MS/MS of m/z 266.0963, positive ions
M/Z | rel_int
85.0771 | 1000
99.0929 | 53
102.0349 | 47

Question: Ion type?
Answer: [M+H]+
Question: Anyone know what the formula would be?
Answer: C12H15N3O2S
Question: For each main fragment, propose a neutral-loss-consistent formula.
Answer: 102.0349 C7H4N+, 99.0929 C5H11N2+, 85.0771 C4H9N2+
Question: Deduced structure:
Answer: c1cc(S(=O)(=O)N2CCNC(C)C2)ccc1C#N
Question: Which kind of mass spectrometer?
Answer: Bruker timsTOF Pro 2
Question: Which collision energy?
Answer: 60 eV
Question: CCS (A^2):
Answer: 164.3
